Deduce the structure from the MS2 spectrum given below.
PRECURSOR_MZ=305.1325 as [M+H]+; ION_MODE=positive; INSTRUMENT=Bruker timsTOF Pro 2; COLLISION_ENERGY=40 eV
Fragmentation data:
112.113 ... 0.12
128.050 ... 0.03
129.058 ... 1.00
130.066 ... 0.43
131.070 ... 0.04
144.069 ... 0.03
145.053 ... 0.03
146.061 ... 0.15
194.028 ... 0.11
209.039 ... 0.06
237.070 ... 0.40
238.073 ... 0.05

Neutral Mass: 304.1245
Formula: C16H20N2O2S
Smiles: c1cc(S(=O)(=O)N(CC)C2CCCC2)c2cccnc2c1
